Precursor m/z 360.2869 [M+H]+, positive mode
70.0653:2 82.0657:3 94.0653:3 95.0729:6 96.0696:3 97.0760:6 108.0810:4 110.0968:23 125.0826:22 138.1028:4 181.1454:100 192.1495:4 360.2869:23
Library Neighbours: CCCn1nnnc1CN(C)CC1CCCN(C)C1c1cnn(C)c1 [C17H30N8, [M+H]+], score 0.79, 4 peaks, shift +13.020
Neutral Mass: 359.2797
Candidate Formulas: C19H33N7 (-0.3 ppm), C21H36F3N (-1.0 ppm), C23H37NO2 (-7.8 ppm), C16H37N7S (-9.7 ppm); 8 CHNOPSFCl formulas within 10 ppm
Formula: C19H33N7
Smiles: n1(C(C)(C)C)cc(CN(C)CC2CCCN(C)C2c2cncn2C)nn1
Instrument: Bruker timsTOF Pro 2
Collision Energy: stepped 20/40/60 eV
Ccs: 190.1
